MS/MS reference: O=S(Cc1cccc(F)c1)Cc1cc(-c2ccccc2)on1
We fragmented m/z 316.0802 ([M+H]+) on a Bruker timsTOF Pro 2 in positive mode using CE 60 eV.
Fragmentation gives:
77.039 / 4%, 83.030 / 25%, 89.039 / 3%, 103.055 / 5%, 105.034 / 4%, 109.045 / 100%, 130.066 / 4%, 131.050 / 9%,
158.061 / 2%
